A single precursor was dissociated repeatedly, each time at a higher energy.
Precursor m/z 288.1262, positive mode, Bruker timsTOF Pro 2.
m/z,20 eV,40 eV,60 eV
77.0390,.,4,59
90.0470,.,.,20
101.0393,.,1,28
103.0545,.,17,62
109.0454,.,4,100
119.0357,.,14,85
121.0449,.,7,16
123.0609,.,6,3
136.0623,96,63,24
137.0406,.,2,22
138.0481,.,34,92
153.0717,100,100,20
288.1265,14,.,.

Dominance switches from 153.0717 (C9H10FO+) to 109.0454 (C7H6F+) across the collision energy range.
What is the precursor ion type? [M+H]+. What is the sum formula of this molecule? C14H14FN5O. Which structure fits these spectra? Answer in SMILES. CC(Nc1ncnc2nc[nH]c12)c1ccc(OC)c(F)c1.
